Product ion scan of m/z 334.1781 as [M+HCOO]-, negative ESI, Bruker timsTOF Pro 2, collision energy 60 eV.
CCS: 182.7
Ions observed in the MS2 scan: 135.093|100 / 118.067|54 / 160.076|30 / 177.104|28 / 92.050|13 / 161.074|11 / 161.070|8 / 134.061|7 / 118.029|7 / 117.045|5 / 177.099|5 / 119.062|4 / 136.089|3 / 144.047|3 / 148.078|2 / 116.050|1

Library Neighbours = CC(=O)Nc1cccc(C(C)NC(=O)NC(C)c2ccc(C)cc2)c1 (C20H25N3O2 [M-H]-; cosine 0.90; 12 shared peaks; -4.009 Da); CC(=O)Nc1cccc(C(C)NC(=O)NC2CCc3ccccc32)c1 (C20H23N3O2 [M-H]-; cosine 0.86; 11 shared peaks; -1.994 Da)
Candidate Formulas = C13H24FN3O3 (-0.9 ppm), C16H23N3O2 (+3.0 ppm), C11H23F4N3O (+7.5 ppm), C13H27N3O2S (-8.6 ppm); 10 CHNOPSFCl formulas within 10 ppm
Formula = C16H23N3O2
Groups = amide; urea; benzene ring
Smiles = CC(=O)Nc1cccc(C(C)NC(=O)NCC2CCC2)c1
